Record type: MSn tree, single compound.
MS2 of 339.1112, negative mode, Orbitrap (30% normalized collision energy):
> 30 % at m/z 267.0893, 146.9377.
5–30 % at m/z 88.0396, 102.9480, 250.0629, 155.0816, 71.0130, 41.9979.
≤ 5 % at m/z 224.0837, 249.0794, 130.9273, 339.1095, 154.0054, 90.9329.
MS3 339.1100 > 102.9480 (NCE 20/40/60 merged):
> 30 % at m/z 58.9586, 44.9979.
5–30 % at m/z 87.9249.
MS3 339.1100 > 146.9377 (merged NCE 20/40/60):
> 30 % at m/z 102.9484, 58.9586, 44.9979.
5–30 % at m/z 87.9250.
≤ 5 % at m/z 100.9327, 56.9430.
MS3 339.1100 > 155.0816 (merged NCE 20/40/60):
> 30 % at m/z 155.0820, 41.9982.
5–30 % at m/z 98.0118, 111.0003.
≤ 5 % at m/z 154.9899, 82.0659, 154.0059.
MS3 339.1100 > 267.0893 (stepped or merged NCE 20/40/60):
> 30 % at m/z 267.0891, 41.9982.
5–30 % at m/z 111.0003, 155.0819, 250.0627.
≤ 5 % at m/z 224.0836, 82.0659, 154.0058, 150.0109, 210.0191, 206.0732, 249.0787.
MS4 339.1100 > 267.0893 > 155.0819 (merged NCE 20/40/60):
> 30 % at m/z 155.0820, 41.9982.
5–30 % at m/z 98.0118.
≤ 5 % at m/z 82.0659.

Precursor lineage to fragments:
C16H20ClN2O4- -(C9H9ClO2)-> C7H11N2O2-
C16H20ClN2O4- -(C3H4O2)-> C13H16ClN2O2- -(C6H5Cl)-> C7H11N2O2-
- Name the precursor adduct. [M-H]-
- Identify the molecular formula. C16H21ClN2O4
- SMILES: CC(C)CC(NC(=O)c1ccc(Cl)cc1)C(=O)NCCC(=O)O
